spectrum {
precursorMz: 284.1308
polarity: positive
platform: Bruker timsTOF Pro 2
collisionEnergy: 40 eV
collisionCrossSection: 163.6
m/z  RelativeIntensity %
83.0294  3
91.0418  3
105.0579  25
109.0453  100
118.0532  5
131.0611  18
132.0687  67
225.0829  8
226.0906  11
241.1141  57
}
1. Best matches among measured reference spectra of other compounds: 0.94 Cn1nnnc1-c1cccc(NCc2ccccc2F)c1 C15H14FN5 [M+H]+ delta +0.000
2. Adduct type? [M+H]+
3. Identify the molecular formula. C15H14FN5
4. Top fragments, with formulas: 109.0453 C7H6F+
5. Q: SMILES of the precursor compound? Cn1nnnc1-c1cccc(NCc2cccc(F)c2)c1
